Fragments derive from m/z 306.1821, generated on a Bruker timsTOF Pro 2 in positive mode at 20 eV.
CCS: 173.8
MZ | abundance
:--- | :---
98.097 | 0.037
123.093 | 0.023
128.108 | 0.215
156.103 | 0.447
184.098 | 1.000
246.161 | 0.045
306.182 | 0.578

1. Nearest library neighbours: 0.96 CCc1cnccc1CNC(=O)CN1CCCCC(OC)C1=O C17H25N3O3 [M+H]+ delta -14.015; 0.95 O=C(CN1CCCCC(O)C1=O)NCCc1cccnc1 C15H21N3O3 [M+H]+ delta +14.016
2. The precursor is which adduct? [M+H]+
3. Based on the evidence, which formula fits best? C16H23N3O3
4. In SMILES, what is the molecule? COC1CCCCN(CC(=O)NCc2ccncc2C)C1=O
